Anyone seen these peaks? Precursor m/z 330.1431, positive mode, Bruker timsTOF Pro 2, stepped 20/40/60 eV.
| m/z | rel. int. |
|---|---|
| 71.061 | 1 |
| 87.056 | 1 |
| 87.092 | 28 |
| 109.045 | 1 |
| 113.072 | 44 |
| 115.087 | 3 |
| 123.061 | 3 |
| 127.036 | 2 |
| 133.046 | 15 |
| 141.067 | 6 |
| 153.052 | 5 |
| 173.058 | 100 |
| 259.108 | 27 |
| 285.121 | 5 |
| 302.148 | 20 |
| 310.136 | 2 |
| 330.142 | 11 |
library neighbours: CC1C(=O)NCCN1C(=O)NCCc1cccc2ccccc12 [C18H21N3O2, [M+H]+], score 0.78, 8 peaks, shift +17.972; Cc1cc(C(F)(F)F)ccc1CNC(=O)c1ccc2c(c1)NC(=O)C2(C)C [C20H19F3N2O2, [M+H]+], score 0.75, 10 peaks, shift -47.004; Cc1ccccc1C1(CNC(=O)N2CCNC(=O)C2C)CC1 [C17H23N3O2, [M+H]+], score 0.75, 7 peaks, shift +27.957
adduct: [M+H]+
formula: C15H18F3N3O2
precursor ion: C15H19F3N3O2+
fragments: 302.148 C14H19F3N3O+, 285.121 C14H16F3N2O+, 259.108 C12H14F3N2O+, 173.058 C9H8F3+, 141.067 C6H9N2O2+, 115.087 C5H11N2O+, 113.072 C5H9N2O+, 87.092 C4H11N2+
rdbe: 7
smiles: Cc1cc(C(F)(F)F)ccc1CNC(=O)N1CCNC(=O)C1C
